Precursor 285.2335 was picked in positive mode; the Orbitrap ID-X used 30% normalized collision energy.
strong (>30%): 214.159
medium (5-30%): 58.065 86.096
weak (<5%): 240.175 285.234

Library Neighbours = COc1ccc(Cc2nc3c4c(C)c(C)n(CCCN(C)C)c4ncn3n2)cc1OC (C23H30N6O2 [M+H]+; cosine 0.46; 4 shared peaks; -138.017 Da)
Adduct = [M+H]+
Formula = C19H28N2
Precursor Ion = C19H29N2+
Class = N-alkylindoles
Name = Iprindole
Smiles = CN(C)CCCn1c2c(c3ccccc31)CCCCCC2
